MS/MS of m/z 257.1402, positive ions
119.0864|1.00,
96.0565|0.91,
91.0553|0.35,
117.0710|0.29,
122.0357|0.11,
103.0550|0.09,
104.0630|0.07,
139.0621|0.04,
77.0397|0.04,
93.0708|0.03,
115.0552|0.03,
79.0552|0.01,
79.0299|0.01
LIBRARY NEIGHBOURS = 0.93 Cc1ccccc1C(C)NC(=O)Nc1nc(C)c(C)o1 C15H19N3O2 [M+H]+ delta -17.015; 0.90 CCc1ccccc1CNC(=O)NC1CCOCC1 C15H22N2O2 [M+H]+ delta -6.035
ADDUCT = [M+H]+
CANDIDATE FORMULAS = C14H16N4O (+2.0 ppm), C11H17FN4O2 (-2.5 ppm), C10H21FO6 (+2.8 ppm), C13H21ClN2O (-5.1 ppm); 14 CHNOPSFCl formulas within 10 ppm
FORMULA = C14H16N4O
FRAGMENTS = 139.0621 C5H7N4O+; 122.0357 C5H4N3O+; 119.0864 C9H11+; 117.0710 C9H9+; 104.0630 C8H8+; 103.0550 C8H7+; 96.0565 C4H6N3+; 91.0553 C7H7+
DIAGNOSTIC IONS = 91.0553 = benzyl/tropylium, 77.0397 = phenyl
RDBE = 9
SMILES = Cc1ccccc1C(C)NC(=O)Nc1cccnn1
INSTRUMENT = Bruker timsTOF Pro 2
COLLISION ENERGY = 40 eV
CCS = 236.8
